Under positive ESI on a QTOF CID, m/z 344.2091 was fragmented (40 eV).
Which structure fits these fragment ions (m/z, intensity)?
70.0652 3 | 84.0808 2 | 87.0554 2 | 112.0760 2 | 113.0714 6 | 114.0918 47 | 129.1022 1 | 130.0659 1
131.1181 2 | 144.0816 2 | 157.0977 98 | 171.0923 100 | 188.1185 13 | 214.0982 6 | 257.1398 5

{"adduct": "[M+H]+", "formula": "C18H25N5O2", "smiles": "O=C(NCCc1ccn(-c2ccccc2)n1)NCCN1CCOCC1", "name": "1-[2-(morpholin-4-yl)ethyl]-3-[2-(1-phenyl-1H-pyrazol-3-yl)ethyl]urea"}
